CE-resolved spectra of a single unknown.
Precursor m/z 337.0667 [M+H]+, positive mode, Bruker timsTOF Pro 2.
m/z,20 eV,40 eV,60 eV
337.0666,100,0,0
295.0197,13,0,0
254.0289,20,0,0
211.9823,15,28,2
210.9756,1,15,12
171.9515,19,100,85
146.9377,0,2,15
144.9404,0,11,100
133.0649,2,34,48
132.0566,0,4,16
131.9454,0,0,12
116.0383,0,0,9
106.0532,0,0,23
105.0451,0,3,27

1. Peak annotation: 295.0197 C11H12BrN4O+, 211.9823 C7H7BrN3+, 171.9515 C4H3BrN3+, 132.0566 C7H6N3+
2. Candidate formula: C14H17BrN4O
3. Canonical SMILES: C(C#C)N(C(=O)c1nc(NC(C)C)ncc1Br)C1CC1
